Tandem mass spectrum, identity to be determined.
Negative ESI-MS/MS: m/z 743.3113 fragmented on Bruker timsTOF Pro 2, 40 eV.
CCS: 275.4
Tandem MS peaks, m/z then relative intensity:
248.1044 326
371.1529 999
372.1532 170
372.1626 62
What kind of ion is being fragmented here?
[2M-H]-
Give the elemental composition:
C19H21FN4O3
Substructure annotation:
amide, lactam, benzene ring, pyrazole, aryl fluoride
Structural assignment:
O=C(Nc1cc(C2CCOCC2)[nH]n1)C1CC(=O)N(c2ccc(F)cc2)C1
